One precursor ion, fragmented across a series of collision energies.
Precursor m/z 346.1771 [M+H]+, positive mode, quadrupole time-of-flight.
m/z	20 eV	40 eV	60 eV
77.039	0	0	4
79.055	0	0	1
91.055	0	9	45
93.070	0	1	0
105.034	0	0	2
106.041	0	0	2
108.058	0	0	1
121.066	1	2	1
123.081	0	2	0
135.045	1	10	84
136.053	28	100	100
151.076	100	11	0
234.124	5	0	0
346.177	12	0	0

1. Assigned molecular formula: C18H23N3O4
2. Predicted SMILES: COc1cccc(Cn2nccc2NC(=O)C2CCOCC2)c1OC
